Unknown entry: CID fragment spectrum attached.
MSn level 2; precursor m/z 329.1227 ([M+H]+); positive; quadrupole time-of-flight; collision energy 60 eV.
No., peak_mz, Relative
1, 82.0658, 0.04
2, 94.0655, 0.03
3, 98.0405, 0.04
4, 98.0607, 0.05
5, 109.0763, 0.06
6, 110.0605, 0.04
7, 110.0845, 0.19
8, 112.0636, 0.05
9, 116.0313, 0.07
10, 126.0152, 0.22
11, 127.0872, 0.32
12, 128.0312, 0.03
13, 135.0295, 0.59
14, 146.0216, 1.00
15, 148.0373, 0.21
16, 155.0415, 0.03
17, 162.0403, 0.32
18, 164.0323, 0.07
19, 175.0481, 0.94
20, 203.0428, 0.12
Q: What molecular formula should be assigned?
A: C14H15F3N4O2
Q: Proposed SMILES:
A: Cc1nn(C)c(C)c1OCC(=O)Nc1cc(C(F)(F)F)ccn1
